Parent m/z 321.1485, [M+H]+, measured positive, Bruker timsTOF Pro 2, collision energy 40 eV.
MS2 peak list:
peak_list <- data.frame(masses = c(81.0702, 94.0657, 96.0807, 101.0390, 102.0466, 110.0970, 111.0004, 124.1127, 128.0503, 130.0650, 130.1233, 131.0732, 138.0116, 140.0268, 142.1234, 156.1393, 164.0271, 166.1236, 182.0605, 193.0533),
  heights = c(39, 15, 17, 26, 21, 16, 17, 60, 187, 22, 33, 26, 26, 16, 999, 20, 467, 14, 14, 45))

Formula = C16H21ClN4O
Groups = alcohol, tertiary amine, benzene ring, piperidine, aryl chloride
Smiles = OCCC1CCCN(Cc2cn(-c3ccc(Cl)cc3)nn2)C1
Name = 2-(1-{[1-(4-chlorophenyl)-1H-1,2,3-triazol-4-yl]methyl}piperidin-3-yl)ethan-1-ol
